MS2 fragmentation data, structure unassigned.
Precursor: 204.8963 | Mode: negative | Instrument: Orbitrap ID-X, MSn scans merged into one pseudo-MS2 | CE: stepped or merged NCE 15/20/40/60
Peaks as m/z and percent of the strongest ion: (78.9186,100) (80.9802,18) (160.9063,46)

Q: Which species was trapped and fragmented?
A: [M-H]-
Q: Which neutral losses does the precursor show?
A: CO2 (carbon dioxide) to 160.9063
Q: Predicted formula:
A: C5H3BrO2S
Q: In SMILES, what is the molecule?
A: O=C(O)c1ccc(Br)s1
